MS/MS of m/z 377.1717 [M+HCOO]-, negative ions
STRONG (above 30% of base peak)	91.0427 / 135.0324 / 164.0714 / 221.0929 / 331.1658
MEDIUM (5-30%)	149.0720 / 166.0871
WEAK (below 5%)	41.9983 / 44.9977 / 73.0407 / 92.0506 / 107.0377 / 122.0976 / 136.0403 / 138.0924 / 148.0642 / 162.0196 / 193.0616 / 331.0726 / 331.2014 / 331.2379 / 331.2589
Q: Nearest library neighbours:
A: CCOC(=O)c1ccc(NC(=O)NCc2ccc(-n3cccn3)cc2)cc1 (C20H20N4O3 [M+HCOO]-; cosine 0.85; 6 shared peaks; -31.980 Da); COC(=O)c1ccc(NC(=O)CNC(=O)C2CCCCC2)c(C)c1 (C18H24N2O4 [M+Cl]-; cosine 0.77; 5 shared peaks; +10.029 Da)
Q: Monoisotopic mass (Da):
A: 332.1736
Q: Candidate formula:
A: C18H24N2O4
Q: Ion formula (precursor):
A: C19H25N2O6-
Q: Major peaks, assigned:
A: 331.1658 C18H23N2O4-; 221.0929 C11H13N2O3-; 164.0714 C9H10NO2-; 135.0324 C7H5NO2-; 91.0427 C6H5N-
Q: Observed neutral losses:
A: CH2O2 (formic acid from the adduct) to 331.1658
Q: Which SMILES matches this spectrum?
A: CCOC(=O)c1cccc(NC(=O)CNC(=O)C2CCCCC2)c1
Q: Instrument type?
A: Orbitrap ID-X, MSn scans merged into one pseudo-MS2
Q: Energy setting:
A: stepped or merged NCE 15/20/40/60
